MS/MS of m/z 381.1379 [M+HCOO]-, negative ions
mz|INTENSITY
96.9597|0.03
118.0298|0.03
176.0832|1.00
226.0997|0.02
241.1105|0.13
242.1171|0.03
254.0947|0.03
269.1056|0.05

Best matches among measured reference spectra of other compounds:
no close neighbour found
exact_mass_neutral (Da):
336.1398
Formula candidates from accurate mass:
C16H18F2N4O2 (-0.3 ppm), C12H23F3O7 (+0.3 ppm), C11H24N6O2S2 (-1.5 ppm), C11H18F6N4O (+3.6 ppm); 29 CHNOPSFCl formulas within 5 ppm
Neutral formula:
C16H18F2N4O2
Formula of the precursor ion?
C17H19F2N4O4-
If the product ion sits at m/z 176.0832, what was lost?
C8H9F2NO3
What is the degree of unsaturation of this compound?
9
Connectivity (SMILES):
O=C(Nc1cc(C2CCCC2)[nH]n1)c1ccc(OCC(F)F)nc1
What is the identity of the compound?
N-(5-cyclopentyl-1H-pyrazol-3-yl)-6-(2,2-difluoroethoxy)pyridine-3-carboxamide
Which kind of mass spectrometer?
Orbitrap ID-X
Energy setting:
NCE 60%
